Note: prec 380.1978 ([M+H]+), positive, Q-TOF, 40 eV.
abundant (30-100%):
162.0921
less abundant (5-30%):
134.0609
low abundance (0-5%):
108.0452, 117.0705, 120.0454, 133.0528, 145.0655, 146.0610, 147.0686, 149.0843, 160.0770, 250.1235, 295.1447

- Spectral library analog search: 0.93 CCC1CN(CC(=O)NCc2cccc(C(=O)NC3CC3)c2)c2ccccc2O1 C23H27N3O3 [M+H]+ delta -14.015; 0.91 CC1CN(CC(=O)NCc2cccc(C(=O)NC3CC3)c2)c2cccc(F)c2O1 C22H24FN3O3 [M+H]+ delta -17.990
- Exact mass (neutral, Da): 379.1896
- What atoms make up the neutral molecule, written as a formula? C22H25N3O3
- Calculated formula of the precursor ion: C22H26N3O3+
- Fragment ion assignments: 162.0921 C10H12NO+, 147.0686 C9H9NO+, 146.0610 C9H8NO+, 134.0609 C8H8NO+, 120.0454 C7H6NO+
- Which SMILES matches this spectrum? C(NC(=O)CN1c2ccccc2OCC1C)c1cccc(C(=O)NC2CC2)c1
- Compound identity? N-cyclopropyl-3-{[2-(3-methyl-3,4-dihydro-2H-1,4-benzoxazin-4-yl)acetamido]methyl}benzamide
